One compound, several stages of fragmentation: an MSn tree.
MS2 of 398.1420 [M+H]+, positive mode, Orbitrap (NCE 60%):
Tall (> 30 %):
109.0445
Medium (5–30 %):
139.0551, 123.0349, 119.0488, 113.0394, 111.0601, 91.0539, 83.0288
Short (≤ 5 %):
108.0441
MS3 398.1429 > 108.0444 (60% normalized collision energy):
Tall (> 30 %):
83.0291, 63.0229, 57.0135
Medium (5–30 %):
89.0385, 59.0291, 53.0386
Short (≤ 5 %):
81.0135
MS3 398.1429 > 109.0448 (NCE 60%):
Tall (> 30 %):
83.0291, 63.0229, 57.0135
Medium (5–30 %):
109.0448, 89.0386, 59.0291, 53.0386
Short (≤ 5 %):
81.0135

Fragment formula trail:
C20H18F2N5O2+ -(C13H12FN5O2)-> C7H6F+
1. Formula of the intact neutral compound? C20H17F2N5O2
2. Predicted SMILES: Cc1c(-c2nc(Cc3cccc(F)c3)no2)nnn1CCOc1ccc(F)cc1
